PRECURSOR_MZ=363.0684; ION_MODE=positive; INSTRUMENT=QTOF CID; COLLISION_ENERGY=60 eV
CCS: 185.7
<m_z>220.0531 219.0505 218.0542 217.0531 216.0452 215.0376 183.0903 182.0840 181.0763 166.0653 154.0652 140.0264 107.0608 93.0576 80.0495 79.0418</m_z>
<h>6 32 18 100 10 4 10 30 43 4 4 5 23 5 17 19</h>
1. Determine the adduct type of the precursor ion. [M+H]+
2. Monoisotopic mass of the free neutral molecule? 362.0604
3. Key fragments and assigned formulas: 217.0531 C12H10ClN2+, 182.0840 C12H10N2+, 181.0763 C12H9N2+, 140.0264 C7H7ClN+, 107.0608 C6H7N2+, 93.0576 C6H7N+, 80.0495 C5H6N+, 79.0418 C5H5N+
4. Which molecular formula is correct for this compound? C16H15ClN4O2S
5. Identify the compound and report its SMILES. Cn1cc(S(=O)(=O)N(Cc2cccnc2)c2ccc(Cl)cc2)cn1
6. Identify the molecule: N-(4-chlorophenyl)-1-methyl-N-[(pyridin-3-yl)methyl]-1H-pyrazole-4-sulfonamide
